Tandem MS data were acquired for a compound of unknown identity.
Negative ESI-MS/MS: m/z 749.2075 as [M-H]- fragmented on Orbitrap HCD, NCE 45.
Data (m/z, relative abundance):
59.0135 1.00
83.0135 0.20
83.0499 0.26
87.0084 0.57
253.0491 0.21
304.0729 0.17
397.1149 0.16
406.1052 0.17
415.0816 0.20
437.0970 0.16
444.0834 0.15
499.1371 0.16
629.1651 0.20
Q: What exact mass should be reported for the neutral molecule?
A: 750.2160
Q: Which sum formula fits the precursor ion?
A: C38H37O16-
Q: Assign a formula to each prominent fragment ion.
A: 253.0491 C15H9O4-, 83.0499 C5H7O-, 59.0135 C2H3O2-
Q: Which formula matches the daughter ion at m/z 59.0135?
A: C2H3O2-
Q: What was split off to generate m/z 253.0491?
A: C23H28O12
Q: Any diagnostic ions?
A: 59.0135 = acetate or sugar cross-ring ion
Q: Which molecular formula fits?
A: C38H38O16
Q: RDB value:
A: 20
Q: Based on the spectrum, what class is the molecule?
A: Lignans, neolignans and related compounds
Q: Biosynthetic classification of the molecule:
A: Polyketides; Polycyclic aromatic polyketides; Angucyclines
Q: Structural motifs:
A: ester; ketone; phenol; alcohol; benzene ring; epoxide
Q: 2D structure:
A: CC(=O)OC(C)C1C(C)(O)CC(=O)C23OC12C(=O)c1ccc(-c2ccc4c(c2O)C(O)C25OC2(C4=O)C(C(C)OC(C)=O)C(C)(O)CC5=O)c(O)c1C3O
Q: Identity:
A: Julichrome Q3-3
Q: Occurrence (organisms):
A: Streptomyces afghaniensis
